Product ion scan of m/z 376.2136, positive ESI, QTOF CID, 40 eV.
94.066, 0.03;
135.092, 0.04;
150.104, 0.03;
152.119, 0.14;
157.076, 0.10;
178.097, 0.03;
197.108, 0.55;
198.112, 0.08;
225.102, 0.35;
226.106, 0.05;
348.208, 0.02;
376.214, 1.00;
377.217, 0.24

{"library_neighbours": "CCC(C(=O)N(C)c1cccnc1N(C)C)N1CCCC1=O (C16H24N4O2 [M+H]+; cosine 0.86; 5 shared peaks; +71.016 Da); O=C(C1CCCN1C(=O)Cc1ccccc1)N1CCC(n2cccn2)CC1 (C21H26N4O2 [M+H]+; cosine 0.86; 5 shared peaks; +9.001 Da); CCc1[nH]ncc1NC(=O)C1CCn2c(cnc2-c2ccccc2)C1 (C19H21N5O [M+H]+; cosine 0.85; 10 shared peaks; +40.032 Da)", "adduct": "[M+H]+", "formula": "C22H25N5O", "fragments": "225.102 C14H13N2O+; 197.108 C13H13N2+; 178.097 C9H12N3O+; 157.076 C10H9N2+; 152.119 C8H14N3+; 150.104 C8H12N3+; 135.092 C8H11N2+; 94.066 C6H8N+", "smiles": "N1(C(=O)C2CCn3c(cnc3-c3ccccc3)C2)CCC(c2ccn[nH]2)CC1"}
